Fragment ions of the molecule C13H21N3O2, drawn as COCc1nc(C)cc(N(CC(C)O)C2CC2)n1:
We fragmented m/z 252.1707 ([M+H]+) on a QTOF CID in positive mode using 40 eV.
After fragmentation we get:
m/z (Th),height,annotation
80.051,0.42,C5H6N+
81.058,0.23,C5H7N+
94.066,0.48,C6H8N+
106.053,0.18,C6H6N2+
107.061,0.44,C6H7N2+
119.061,0.22,C7H7N2+
121.078,1.00,C7H9N2+
133.077,0.17,C8H9N2+
135.093,0.38,
145.077,0.16,C9H9N2+
146.082,0.41,
147.080,0.46,
147.092,0.13,C9H11N2+
148.088,0.30,C8H10N3+
160.088,0.20,C9H10N3+
161.108,0.16,C10H13N2+
162.103,0.51,C9H12N3+
167.119,0.13,
194.130,0.24,C10H16N3O+
